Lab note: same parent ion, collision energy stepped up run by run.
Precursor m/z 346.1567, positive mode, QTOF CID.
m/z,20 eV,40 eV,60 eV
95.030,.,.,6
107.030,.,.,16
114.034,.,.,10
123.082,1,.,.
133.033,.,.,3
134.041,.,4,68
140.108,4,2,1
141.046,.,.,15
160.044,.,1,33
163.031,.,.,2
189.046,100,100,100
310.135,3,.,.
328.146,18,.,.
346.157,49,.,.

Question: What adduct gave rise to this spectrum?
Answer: [M+H]+
Question: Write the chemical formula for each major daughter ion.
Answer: 328.146 C18H19FN3O2+; 189.046 C10H6FN2O+; 160.044 C9H5FN2+
Question: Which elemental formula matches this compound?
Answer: C18H20FN3O3
Question: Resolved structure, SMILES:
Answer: C1(CCC(=O)O)CCCCN1C(=O)c1ccn(-c2cccc(F)c2)n1
